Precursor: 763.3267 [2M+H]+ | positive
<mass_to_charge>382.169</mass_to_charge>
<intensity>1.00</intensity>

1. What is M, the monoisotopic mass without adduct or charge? 381.1601
2. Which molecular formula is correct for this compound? C20H20FN5O2
3. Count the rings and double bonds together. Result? 13
4. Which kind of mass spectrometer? Bruker timsTOF Pro 2
5. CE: 40 eV
6. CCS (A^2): 252.5
